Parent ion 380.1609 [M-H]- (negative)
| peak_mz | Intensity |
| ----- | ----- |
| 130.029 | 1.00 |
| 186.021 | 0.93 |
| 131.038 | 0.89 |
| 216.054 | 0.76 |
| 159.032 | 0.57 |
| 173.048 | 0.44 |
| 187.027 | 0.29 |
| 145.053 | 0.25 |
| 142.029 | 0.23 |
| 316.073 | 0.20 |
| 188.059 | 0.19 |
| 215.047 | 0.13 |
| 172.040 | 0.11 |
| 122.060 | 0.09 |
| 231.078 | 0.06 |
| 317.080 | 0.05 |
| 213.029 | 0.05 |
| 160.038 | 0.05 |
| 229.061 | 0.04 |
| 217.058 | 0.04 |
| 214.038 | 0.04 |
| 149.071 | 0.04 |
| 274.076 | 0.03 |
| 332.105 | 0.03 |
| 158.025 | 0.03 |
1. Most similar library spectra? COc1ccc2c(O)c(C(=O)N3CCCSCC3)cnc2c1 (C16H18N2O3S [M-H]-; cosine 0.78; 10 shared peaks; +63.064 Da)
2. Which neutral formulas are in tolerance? C21H23N3O4 (-1.8 ppm), C14H28FN5O2S2 (+3.5 ppm), C16H26F3N3O2S (-4.2 ppm); 77 CHNOPSFCl formulas within 10 ppm
3. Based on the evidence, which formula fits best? C21H23N3O4
4. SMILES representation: COc1ccc2c(O)c(C(=O)N(C)Cc3ncc(C)c(OC)c3C)cnc2c1
5. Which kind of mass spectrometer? Bruker timsTOF Pro 2
6. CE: 60 eV
7. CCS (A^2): 194.9
